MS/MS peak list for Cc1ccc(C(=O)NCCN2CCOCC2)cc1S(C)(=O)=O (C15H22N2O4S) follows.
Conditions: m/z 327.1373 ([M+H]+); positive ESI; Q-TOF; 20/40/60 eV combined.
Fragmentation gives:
strong (>30%): 197.027 240.069 327.138
medium (5-30%): 90.047 118.042 161.084 242.066
weak (<5%): 77.039 89.039 114.091 121.065 122.037 199.024
Ion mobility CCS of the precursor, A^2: 183.0
